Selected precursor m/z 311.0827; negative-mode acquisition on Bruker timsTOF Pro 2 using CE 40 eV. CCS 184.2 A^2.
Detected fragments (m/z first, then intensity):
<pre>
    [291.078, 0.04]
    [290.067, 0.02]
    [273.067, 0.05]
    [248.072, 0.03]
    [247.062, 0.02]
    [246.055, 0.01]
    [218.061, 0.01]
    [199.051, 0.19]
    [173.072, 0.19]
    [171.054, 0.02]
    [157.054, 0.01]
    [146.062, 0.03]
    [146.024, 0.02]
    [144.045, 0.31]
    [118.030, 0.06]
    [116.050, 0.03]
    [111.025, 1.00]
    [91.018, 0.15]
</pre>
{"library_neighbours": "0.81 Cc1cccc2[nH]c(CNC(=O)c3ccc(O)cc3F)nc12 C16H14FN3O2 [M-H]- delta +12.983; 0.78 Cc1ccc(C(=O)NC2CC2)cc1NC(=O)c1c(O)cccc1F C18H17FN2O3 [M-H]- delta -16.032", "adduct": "[M-H]-", "formula": "C17H13FN2O3", "fragments": "199.051 C11H7N2O2-; 173.072 C10H9N2O-; 144.045 C9H6NO-", "smiles": "O=C(NCc1cc(=O)[nH]c2ccccc12)c1c(O)cccc1F"}
